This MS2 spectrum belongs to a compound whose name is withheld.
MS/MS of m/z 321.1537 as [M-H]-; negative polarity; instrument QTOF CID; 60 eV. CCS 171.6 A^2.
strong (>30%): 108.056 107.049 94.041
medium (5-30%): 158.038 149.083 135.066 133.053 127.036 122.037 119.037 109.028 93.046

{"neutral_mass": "322.1605", "precursor_ion": "C16H19F2N4O-", "fragments": "149.083 C7H9N4-; 109.028 C4H3N3O-; 108.056 C5H6N3-; 107.049 C7H7O-; 94.041 C4H4N3-", "formula": "C16H20F2N4O", "rdbe": "8", "groups": "methoxy, tertiary amine, benzene ring, pyrrolidine, aryl fluoride", "smiles": "COC1CN(CCCc2c(F)cccc2F)CC1c1c[nH]nn1", "name": "4-[(3S,4S)-1-[3-(2,6-difluorophenyl)propyl]-4-methoxypyrrolidin-3-yl]-1H-1,2,3-triazole"}
